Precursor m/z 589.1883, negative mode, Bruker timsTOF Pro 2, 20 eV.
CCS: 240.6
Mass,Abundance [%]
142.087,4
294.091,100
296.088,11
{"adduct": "[2M-H]-", "formula": "C15H18ClNO3", "fragments": "294.091 C15H17ClNO3-, 142.087 C7H12NO2-", "smiles": "O=C(Cc1ccc(Cl)cc1)NC1(C(=O)O)CCCCC1"}
